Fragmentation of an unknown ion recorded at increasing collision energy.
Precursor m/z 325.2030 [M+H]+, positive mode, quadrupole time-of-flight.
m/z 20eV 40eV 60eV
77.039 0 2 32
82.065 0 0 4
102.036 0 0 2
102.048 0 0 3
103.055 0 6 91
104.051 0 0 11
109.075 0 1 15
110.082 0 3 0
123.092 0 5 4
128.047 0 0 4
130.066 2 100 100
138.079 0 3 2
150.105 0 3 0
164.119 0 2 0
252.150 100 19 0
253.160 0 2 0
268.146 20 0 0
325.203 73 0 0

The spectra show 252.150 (C16H18N3+) as the strongest signal at low energy, with 130.066 (C9H8N+) taking its place at high energy.
1. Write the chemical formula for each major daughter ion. 268.146 C16H18N3O+, 252.150 C16H18N3+, 130.066 C9H8N+, 109.075 C6H9N2+, 104.051 C7H6N+, 103.055 C8H7+, 77.039 C6H5+
2. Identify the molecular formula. C19H24N4O
3. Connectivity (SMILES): Cc1cc(Cn2nc(C)c(C3COCCN3C)c2C)ccc1C#N
